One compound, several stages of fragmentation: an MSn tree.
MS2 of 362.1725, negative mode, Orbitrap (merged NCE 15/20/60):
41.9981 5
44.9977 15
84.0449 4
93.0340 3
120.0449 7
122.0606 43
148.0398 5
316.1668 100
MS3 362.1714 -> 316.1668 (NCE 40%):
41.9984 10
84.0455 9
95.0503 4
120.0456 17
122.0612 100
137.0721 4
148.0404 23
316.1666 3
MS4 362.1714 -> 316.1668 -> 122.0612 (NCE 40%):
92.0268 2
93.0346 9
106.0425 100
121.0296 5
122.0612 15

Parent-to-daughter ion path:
C18H24N3O5- -(CH2O2)-> C17H22N3O3- -(C10H14N2O2)-> C7H8NO-
Adduct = [M+HCOO]-
Formula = C17H23N3O3
Smiles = C1CN(C(=O)C2CC2)CCC1NC(=O)NCc1cccc(O)c1
